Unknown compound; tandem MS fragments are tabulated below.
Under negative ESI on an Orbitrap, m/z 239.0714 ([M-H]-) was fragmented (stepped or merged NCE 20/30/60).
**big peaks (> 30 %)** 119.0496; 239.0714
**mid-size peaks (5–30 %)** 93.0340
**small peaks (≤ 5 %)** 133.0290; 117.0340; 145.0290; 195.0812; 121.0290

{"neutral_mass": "240.0786", "fragments": "133.0290 C8H5O2-; 119.0496 C8H7O-; 93.0340 C6H5O-", "formula": "C15H12O3", "rdbe": "10", "name": "2-hydroxyflavanone", "smiles": "c12ccccc1OC(O)(c1ccccc1)CC2=O"}
